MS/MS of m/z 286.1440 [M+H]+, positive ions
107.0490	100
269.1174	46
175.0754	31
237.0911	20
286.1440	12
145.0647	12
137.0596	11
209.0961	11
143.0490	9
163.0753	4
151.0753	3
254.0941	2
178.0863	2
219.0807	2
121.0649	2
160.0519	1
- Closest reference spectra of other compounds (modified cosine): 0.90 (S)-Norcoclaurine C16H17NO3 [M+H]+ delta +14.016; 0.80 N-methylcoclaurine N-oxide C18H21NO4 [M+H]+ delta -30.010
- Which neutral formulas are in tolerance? C17H19NO3 (+0.8 ppm), C12H20ClN5O (+3.8 ppm), C11H20N5O2P (+4.4 ppm); 13 CHNOPSFCl formulas within 5 ppm
- what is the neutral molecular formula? C17H19NO3
- What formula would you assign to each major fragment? 269.1174 C17H17O3+, 237.0911 C16H13O2+, 175.0754 C11H11O2+, 145.0647 C10H9O+, 107.0490 C7H7O+
- NEUTRAL_LOSSES: H3N (ammonia) to 269.1174
- Molecule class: Isoquinolines and derivatives
- Identity: Coclaurine
- Give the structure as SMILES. COc1cc2c(cc1O)C(Cc1ccc(O)cc1)NCC2
- Isolated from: Annona muricata, Stephania excentrica, Ziziphus jujuba, Stephania cephalantha and others
- MS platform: Orbitrap ID-X
- Which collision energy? NCE 30
